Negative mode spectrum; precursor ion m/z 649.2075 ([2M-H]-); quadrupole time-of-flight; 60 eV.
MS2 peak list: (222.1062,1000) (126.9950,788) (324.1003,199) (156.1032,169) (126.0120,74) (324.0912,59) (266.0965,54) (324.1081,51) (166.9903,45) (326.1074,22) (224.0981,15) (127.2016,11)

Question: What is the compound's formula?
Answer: C16H20ClNO4
Question: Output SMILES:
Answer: O=C(O)CC1CCCN(C(=O)COc2ccc(Cl)cc2)CC1
Question: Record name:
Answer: 2-{1-[2-(4-chlorophenoxy)acetyl]azepan-4-yl}acetic acid
